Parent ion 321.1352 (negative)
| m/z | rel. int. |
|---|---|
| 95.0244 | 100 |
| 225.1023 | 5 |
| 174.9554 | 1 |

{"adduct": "[M-H]-", "candidate_formulas": "C18H26OS2 (-0.1 ppm), C10H19F5N4O2 (-1.1 ppm), C13H19ClN8 (+1.1 ppm), C18H18N4O2 (-1.6 ppm), C15H27FO2S2 (-3.6 ppm); 20 CHNOPSFCl formulas within 5 ppm", "formula": "C18H18N4O2", "fragments": "225.1023 C14H13N2O-; 95.0244 C4H3N2O-", "rdbe": "12", "groups": "amide; nitrile; benzene ring; pyrimidine", "smiles": "N#Cc1ccc(C(=O)NC2CCC(Oc3ncccn3)CC2)cc1", "instrument": "Orbitrap ID-X", "collision_energy": "20% (normalized)"}
